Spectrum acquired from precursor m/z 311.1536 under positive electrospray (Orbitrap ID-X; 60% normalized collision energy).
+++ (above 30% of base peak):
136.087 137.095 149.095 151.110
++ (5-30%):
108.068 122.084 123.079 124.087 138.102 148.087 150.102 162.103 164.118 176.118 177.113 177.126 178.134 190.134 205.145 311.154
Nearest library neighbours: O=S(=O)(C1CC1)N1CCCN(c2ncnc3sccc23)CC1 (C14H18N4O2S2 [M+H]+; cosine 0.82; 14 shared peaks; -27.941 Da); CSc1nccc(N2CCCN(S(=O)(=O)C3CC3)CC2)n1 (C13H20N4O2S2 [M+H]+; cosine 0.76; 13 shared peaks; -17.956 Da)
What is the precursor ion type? [M+H]+
Formulas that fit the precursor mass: C14H22N4O2S (-0.1 ppm), C12H16F2N8 (-0.9 ppm), C15H28Cl2O2 (-1.0 ppm), C22H18N2 (-2.2 ppm), C13H26O6S (+4.2 ppm); 14 CHNOPSFCl formulas within 5 ppm
Formula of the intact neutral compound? C14H22N4O2S
Calculated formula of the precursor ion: C14H23N4O2S+
Main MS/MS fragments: 151.110 C8H13N3+, 149.095 C8H11N3+, 136.087 C7H10N3+
What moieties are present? sulfonamide; piperidine; pyrimidine
What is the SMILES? Cc1cc(N2CCCC(NS(=O)(=O)C3CC3)C2)nc(C)n1
